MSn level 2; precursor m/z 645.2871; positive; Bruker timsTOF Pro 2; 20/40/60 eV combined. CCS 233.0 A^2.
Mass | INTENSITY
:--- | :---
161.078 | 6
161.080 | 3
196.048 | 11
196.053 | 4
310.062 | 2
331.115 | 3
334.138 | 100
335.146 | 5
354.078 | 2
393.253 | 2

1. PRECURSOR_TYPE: [2M+Na]+
2. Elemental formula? C15H17N7O
3. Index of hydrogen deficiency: 11
4. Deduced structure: O=C(NCCNc1ncccn1)NCc1cn2ccccc2n1
5. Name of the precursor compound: 3-({imidazo[1,2-a]pyridin-2-yl}methyl)-1-{2-[(pyrimidin-2-yl)amino]ethyl}urea
